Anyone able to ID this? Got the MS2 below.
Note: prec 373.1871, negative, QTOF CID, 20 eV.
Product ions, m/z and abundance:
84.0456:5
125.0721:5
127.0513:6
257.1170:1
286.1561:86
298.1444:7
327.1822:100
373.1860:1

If [M+HCOO]- is correct, the neutral compound is 373.1871 - 44.9982 = 328.1889 Da.
Taking C18H24N4O2 from the 30 candidates at 10 ppm (-3.1 ppm error, RDBE 9).
Going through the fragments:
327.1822 C18H23N4O2-, loss of formic acid from the adduct (CH2O2)
286.1561 C16H20N3O2-, loss of C3H5NO2
127.0513 C5H7N2O2-, loss of C14H18N2O2
125.0721 C6H9N2O-, loss of C13H16N2O3
84.0456 C4H6NO-, loss of C15H19N3O3
Substructures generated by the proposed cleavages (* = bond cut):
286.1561 *CC(NC(=O)Nc1c(C)noc1CC)C(*)c1ccccc1
127.0513 *C(=O)Nc1c(C)noc1*
125.0721 *Nc1c(C)noc1CC
Pretty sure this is CCc1onc(C)c1NC(=O)NC1CCN(C)C1c1ccccc1 - formula checks out as C18H24N4O2.
